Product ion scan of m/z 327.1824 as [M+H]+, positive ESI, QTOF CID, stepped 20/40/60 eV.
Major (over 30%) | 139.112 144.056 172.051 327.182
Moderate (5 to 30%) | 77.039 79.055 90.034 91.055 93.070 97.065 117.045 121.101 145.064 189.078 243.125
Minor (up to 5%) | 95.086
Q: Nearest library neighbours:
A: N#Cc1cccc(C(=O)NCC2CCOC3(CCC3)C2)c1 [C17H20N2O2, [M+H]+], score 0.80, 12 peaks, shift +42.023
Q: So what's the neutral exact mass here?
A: 326.1743
Q: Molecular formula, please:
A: C18H22N4O2
Q: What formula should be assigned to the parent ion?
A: C18H23N4O2+
Q: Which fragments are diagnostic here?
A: 77.039 = phenyl
Q: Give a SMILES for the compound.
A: CC1(C)C(NC(=O)c2cccc(-n3cncn3)c2)C2CCCOC21
